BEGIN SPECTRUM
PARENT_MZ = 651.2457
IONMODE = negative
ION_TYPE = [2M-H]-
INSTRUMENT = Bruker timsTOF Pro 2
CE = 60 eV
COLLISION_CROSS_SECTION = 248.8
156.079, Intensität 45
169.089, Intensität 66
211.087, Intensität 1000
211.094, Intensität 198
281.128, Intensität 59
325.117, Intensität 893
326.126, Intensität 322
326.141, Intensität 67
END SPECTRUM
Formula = C18H18N2O4
Groups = carboxylic acid; amide; benzene ring; pyridine
Smiles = Cc1nc(-c2ccccc2)ccc1C(=O)NC1CCOC1C(=O)O
